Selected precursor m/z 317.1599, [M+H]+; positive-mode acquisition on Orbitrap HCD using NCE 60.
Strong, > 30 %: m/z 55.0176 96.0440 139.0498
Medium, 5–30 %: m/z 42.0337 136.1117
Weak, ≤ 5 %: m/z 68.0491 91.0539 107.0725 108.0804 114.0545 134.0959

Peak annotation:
139.0498 C6H7N2O2+; 136.1117 C9H14N+; 108.0804 C7H10N+; 42.0337 C2H4N+
Annotation, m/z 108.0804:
C7H10N+
Q: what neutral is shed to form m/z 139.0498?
C10H14N2O
Formula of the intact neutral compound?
C16H20N4O3
Structure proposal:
CCc1ccc(NC(=O)NCc2cn(C)c(=O)[nH]c2=O)cc1C
